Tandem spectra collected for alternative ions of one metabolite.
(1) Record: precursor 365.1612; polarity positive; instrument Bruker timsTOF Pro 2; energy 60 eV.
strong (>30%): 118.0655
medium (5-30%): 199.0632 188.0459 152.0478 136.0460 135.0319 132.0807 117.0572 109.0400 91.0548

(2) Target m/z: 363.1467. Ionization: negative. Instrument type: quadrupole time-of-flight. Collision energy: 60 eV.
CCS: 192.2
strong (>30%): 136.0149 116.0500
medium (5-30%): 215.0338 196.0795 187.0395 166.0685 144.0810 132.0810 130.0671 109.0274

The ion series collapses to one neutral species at 364.1539 from 365.1612 as [M+H]+, 364.1540 from 363.1467 as [M-H]-.
Q: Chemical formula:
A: C20H20N4O3
Q: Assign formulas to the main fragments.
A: from the [M+H]+ precursor, 132.0807 C9H10N+; 118.0655 C8H8N+; 117.0572 C8H7N+; 109.0400 C5H5N2O+; 91.0548 C7H7+
Q: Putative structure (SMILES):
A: c12ccccc1N(Cc1ccoc1C(=O)Nc1cnc(OC)cn1)C(C)C2
